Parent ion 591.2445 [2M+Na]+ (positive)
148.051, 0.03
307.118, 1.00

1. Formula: C15H16N4O2
2. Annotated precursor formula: C30H32N8NaO4+
3. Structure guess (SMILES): Cn1ccc(-c2noc(-c3noc4c3CCCCC4)n2)c1
4. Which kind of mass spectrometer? Bruker timsTOF Pro 2
5. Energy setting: 40 eV
6. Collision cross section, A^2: 239.3
